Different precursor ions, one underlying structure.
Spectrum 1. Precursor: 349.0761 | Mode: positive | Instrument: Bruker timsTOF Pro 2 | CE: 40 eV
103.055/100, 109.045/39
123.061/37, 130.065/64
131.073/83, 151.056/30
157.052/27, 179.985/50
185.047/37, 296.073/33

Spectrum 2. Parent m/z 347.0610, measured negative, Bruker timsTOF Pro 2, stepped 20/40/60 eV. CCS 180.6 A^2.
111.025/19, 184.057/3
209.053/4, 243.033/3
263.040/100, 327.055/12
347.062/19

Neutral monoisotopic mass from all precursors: 348.0688 from 349.0761 as [M+H]+, 348.0683 from 347.0610 as [M-H]-.
Question: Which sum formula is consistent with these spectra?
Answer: C17H14ClFN2O3
Question: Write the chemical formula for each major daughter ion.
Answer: from the [M-H]- precursor, 327.055 C17H12ClN2O3-, 111.025 C6H4FO-
Question: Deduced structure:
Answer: NC(=O)c1ccc(Cl)c(NC(=O)C2(Oc3ccccc3F)CC2)c1
